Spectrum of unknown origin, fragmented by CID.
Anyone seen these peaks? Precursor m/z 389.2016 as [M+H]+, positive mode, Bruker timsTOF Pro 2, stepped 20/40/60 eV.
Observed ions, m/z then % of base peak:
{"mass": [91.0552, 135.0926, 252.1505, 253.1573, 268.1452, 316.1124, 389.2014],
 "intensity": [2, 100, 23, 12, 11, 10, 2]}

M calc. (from [M+H]+): 389.2016 - 1.0073 = 388.1943 Da
Searched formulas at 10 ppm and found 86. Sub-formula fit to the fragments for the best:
C20H25F5N2 +1.4 ppm, 100%
C18H22F2N8 +2.0 ppm, 100%
C20H28N4O2S +2.6 ppm, 100%
Fragment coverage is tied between C20H28N4O2S and C20H25F5N2; the assignment is C20H28N4O2S (+2.6 ppm, RDBE 9).
Can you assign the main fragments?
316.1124 C16H18N3O2S+, loss of diethylamine (C4H11N)
252.1505 C16H18N3+, loss of C4H11NO2S
135.0926 C8H11N2+, loss of C12H18N2O2S
Observed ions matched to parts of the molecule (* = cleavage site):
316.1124 *S(=O)(=O)c1ccc2c(c1)CCN2Cc1cc2n(n1)CCCC2
252.1505 *c1ccc2c(c1)CCN2Cc1cc2n(n1)CCCC2
135.0926 *Cc1cc2n(n1)CCCC2
The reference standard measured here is N,N-diethyl-1-({4H,5H,6H,7H-pyrazolo[1,5-a]pyridin-2-yl}methyl)-2,3-dihydro-1H-indole-5-sulfonamide, C20H28N4O2S, CCN(CC)S(=O)(=O)c1ccc2c(c1)CCN2Cc1cc2n(n1)CCCC2.
